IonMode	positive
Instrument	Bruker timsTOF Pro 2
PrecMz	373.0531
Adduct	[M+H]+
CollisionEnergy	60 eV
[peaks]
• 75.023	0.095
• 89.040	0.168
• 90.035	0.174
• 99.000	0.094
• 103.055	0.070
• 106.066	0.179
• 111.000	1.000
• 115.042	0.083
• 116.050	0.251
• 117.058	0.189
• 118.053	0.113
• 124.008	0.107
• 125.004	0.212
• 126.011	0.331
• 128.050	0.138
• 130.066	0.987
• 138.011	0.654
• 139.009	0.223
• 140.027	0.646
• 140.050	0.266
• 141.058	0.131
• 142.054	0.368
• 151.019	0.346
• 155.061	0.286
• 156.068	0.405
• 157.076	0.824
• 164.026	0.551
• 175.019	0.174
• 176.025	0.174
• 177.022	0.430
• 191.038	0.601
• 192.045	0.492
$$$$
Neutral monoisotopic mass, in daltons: 372.0448
What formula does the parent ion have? C17H14ClN4O2S+
Fragment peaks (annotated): 191.038 C10H8ClN2+; 157.076 C10H9N2+; 111.000 C6H4Cl+
Assign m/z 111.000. C6H4Cl+
For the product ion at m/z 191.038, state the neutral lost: C7H6N2O2S
What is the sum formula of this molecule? C17H13ClN4O2S
Hydrogen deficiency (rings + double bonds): 13
Groups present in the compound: aniline nitrogen; nitrile; sulfonamide; benzene ring; pyrazole; aryl chloride
Connectivity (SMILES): Cc1c(S(=O)(=O)Nc2ccccc2C#N)cnn1-c1ccccc1Cl
